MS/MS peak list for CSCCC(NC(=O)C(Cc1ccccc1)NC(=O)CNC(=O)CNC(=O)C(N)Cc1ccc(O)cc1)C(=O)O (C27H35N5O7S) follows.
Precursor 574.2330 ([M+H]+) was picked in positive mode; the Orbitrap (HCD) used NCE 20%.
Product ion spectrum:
104.053 [4] (C4H10NS+),
120.081 [47] (C8H10N+),
136.076 [24] (C8H10NO+),
150.058 [43] (C5H12NO2S+),
177.102 [25] (C10H13N2O+),
193.097 [3] (C10H13N2O2+),
205.097 [36] (C11H13N2O2+),
221.092 [25] (C11H13N2O3+),
234.124 [5] (C12H16N3O2+),
262.118 [20] (C13H16N3O3+),
278.114 [100] (C13H16N3O4+),
297.127 [61] (C14H21N2O3S+),
354.148 [18] (C16H24N3O4S+),
380.160 [3],
393.158 [3] (C18H25N4O4S+),
397.187 [99] (C21H25N4O4+),
411.171 [5],
425.181 [26] (C22H25N4O5+),
480.223 [2] (C25H30N5O5+),
574.232 [10] (C27H36N5O7S+)
